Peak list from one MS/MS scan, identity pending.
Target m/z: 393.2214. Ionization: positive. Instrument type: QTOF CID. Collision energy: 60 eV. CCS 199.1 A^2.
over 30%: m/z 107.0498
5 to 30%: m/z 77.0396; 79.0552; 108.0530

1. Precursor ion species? [M+H]+
2. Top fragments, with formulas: 107.0498 C7H7O+; 79.0552 C6H7+; 77.0396 C6H5+
3. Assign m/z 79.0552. C6H7+
4. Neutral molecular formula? C21H32N2O3S
5. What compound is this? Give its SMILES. O=S1(=O)CCN(C2CCN(Cc3ccccc3OC3CCCC3)CC2)CC1
